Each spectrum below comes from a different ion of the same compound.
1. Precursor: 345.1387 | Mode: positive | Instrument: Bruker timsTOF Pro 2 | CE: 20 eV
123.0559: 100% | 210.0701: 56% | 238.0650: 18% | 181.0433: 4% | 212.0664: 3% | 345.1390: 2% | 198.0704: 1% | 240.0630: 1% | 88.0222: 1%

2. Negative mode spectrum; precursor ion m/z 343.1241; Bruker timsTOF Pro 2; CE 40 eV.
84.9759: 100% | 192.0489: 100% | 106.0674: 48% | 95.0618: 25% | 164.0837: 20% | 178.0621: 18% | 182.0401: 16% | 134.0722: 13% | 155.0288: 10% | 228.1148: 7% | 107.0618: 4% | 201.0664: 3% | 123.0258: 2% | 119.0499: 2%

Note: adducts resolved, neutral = 344.1314 from 345.1387 as [M+H]+; 344.1314 from 343.1241 as [M-H]-.
FORMULA: C17H20N4O2S
FRAGMENTS: from the [M-H]- precursor, 192.0489 C10H10NOS-, 164.0837 C8H10N3O-, 106.0674 C7H8N-, 95.0618 C5H7N2-, 84.9759 C3HOS-
SMILES: O=C(c1cc(C)nn1C)N1CSCC1C(=O)Nc1ccc(C)cc1
